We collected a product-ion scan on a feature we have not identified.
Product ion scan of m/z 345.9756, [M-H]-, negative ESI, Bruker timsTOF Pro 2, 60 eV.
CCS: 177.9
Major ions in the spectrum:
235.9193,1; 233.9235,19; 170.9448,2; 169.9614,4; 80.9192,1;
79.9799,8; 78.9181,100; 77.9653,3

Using [M-H]-, the arithmetic 345.9756 + 1.0073 gives 346.9829 Da for M.
Elemental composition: C12H14BrNO4S, +0.5 ppm, RDBE 6.
Interpretation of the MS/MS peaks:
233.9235 C6H5BrNO2S-, loss of C6H8O2
79.9799 H2NO2S-, loss of C12H11BrO2
78.9181 Br-, loss of C12H13NO4S; bromide
Which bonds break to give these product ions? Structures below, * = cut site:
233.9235 *NS(=O)(=O)c1ccc(Br)cc1
79.9799 *NS(*)(=O)=O
Record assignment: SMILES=O=C(O)C1(CNS(=O)(=O)c2ccc(Br)cc2)CCC1; formula=C12H14BrNO4S
